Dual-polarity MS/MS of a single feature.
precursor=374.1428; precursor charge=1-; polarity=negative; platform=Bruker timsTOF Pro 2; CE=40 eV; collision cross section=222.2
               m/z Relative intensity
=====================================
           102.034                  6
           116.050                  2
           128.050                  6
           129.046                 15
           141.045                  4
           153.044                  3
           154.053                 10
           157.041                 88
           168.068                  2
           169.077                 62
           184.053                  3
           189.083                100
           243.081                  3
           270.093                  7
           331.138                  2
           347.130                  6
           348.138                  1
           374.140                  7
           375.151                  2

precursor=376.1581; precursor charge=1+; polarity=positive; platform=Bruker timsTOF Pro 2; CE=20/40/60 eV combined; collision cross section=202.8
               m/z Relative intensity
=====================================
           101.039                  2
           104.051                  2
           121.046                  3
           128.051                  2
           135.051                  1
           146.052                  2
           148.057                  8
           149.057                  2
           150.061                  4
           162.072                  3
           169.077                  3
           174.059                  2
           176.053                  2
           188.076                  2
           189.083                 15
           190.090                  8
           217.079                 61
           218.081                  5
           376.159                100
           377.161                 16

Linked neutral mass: 375.1501 from 374.1428 as [M-H]-, 375.1508 from 376.1581 as [M+H]+
- Assigned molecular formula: C21H18FN5O
- Can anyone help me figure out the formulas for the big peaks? from the [M+H]+ precursor, 217.079 C12H10FN2O+; 190.090 C11H11FN2+; 189.083 C11H10FN2+
- Deduced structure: Cc1cc(C)n(-c2ccc(C(=O)Nc3cnn(-c4ccccc4)c3)cc2F)n1
- What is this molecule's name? 4-(3,5-dimethyl-1H-pyrazol-1-yl)-3-fluoro-N-(1-phenyl-1H-pyrazol-4-yl)benzamide
